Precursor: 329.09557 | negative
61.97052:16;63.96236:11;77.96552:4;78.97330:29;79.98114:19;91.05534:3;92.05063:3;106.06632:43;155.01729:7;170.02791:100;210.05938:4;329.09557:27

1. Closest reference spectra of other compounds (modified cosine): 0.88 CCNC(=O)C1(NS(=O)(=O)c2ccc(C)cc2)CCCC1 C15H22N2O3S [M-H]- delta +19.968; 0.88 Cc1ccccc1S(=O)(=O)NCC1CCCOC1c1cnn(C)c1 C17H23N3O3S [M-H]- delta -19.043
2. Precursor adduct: [M-H]-
3. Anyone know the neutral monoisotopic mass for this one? 330.1038
4. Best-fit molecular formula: C17H18N2O3S
5. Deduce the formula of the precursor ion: C17H17N2O3S-
6. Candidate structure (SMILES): Cc1ccc(S(=O)(=O)NC2CC(=O)N(c3ccccc3)C2)cc1
7. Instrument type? Orbitrap ID-X, MSn scans merged into one pseudo-MS2
8. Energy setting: merged NCE 20/40/45/60
